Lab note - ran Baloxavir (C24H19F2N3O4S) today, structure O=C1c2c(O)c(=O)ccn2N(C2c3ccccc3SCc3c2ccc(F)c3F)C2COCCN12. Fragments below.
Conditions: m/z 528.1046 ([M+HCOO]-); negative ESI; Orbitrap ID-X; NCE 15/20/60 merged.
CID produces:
mz | 235.0590 | 177.0171 | 179.0454 | 234.0513 | 167.0453 | 197.0560 | 482.0984 | 110.0242 | 109.0163 | 136.0034 | 178.0376 | 150.0063
intensity | 100 | 34 | 14 | 13 | 6 | 6 | 5 | 5 | 4 | 3 | 2 | 2
